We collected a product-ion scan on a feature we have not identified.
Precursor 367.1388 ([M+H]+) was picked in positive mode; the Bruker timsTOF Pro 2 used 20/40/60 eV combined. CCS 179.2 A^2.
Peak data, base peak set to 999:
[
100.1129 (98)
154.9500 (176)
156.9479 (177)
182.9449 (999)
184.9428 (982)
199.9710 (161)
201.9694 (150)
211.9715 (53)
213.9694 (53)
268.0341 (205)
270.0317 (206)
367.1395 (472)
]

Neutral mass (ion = [M+H]+): 367.1388 - 1.0073 = 366.1315 Da.
Elemental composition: C18H27BrN2O, +2.3 ppm, RDBE 6.
Fragment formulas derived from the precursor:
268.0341 C12H15BrNO+, loss of C6H13N
199.9710 C7H7BrNO+, loss of C11H21N
182.9449 C7H4BrO+, loss of C11H24N2
154.9500 C6H4Br+, loss of C12H24N2O
100.1129 C6H14N+, loss of C12H14BrNO
Substructures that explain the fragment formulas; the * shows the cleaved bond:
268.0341 *C(CNC(=O)c1ccccc1Br)C(C)C
199.9710 *NC(=O)c1ccccc1Br
182.9449 *C(=O)c1ccccc1Br
154.9500 *c1ccccc1Br
Note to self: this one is CC1CCN(C(CNC(=O)c2ccccc2Br)C(C)C)CC1, C18H27BrN2O.
